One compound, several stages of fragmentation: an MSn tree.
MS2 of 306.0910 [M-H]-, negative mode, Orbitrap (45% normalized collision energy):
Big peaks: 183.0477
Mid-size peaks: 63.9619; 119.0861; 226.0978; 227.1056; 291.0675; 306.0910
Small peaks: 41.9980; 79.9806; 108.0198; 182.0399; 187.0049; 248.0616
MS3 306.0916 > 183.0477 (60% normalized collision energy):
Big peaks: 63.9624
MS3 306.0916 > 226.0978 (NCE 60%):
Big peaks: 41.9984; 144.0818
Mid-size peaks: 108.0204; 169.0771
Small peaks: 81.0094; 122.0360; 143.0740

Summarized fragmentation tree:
C14H16N3O3S- -(C5H5N3O)-> C9H11O2S-
Formula: C14H17N3O3S
Smiles: COc1ncc(NS(=O)(=O)c2c(C)cc(C)cc2C)cn1
